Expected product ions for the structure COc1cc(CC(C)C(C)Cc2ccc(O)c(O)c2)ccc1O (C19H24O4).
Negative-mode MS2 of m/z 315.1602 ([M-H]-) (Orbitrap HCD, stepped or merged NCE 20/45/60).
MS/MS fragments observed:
121.029 , 7 | 122.037 , 64 | 135.045 , 5 | 149.060 , 36 | 300.135 , 4 | 315.158 , 100
